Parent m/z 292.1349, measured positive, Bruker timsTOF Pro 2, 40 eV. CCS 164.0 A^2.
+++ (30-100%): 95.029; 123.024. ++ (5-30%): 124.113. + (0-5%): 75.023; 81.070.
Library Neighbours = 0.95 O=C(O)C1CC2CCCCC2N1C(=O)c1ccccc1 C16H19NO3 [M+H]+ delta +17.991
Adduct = [M+H]+
Candidate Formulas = C16H18FNO3 (+1.9 ppm), C13H19F2NO4 (-2.0 ppm), C14H18ClN5 (+8.8 ppm); 22 CHNOPSFCl formulas within 10 ppm
Formula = C16H18FNO3
Fragments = 124.113 C8H14N+, 123.024 C7H4FO+, 95.029 C6H4F+
Name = 1-(3-fluorobenzoyl)-octahydro-1H-indole-2-carboxylic acid
Smiles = C(=O)(c1cccc(F)c1)N1C(C(=O)O)CC2CCCCC21
